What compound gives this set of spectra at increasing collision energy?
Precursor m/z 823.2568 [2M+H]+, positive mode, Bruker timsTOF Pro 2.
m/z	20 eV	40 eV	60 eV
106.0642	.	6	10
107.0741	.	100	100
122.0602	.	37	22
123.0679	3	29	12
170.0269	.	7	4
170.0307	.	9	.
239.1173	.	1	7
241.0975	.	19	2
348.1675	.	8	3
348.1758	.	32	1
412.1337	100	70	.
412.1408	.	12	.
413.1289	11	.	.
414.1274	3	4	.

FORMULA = C21H21N3O4S
SMILES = Cc1cccc(NS(=O)(=O)c2cc(NC(=O)c3cc(C4CC4)on3)ccc2C)c1
